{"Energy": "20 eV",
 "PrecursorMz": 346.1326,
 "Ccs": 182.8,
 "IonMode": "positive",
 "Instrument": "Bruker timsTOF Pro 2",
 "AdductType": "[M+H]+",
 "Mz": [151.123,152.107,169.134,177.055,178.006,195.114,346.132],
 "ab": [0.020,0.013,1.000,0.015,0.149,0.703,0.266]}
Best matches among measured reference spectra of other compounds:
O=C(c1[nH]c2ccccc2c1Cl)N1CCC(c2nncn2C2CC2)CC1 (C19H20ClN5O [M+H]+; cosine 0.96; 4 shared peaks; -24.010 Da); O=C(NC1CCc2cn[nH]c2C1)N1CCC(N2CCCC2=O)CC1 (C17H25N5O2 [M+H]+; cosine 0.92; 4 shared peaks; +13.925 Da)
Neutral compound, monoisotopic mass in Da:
345.1244
Formula:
C18H20ClN3O2
What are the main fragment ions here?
195.114 C10H15N2O2+, 178.006 C9H5ClNO+, 169.134 C9H17N2O+
Functional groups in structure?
amide, lactam, benzene ring, indole, piperidine, aryl chloride
Please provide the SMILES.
O=C(c1cc2ccc(Cl)cc2[nH]1)N1CCC(N2CCCC2=O)CC1
Name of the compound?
1-[1-(6-chloro-1H-indole-2-carbonyl)piperidin-4-yl]pyrrolidin-2-one
